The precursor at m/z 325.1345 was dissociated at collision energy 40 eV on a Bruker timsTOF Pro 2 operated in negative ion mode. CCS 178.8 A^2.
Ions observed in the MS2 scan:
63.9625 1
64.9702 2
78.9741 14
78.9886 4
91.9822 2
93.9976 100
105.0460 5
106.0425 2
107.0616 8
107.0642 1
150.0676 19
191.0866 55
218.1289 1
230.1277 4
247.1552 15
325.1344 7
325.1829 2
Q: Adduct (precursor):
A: [M-H]-
Q: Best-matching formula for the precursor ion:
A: C14H21N4O3S-
Q: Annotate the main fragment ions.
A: 247.1552 C13H19N4O-, 230.1277 C13H16N3O-, 191.0866 C7H15N2O2S-, 150.0676 C7H8N3O-, 107.0616 C6H7N2-, 105.0460 C6H5N2-, 93.9976 CH4NO2S-, 78.9741 HNO2S-
Q: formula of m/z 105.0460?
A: C6H5N2-
Q: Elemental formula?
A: C14H22N4O3S
Q: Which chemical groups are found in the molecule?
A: amide; sulfonamide; piperidine; pyrazole
Q: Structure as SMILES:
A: CS(=O)(=O)NCC1CCN(C(=O)c2n[nH]c3c2CCC3)CC1
